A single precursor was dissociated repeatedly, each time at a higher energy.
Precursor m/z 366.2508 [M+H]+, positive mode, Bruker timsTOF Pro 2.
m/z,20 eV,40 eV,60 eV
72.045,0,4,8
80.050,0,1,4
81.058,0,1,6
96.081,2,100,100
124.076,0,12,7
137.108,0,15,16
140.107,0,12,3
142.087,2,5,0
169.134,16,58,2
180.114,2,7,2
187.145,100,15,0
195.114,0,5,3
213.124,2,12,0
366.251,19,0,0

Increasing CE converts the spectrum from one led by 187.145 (C9H19N2O2+) to one led by 96.081 (C6H10N+).
{"formula": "C18H31N5O3", "smiles": "Cc1nn(C)c(C)c1CCNC(=O)N1CCCC(O)(CC(=O)N(C)C)C1"}
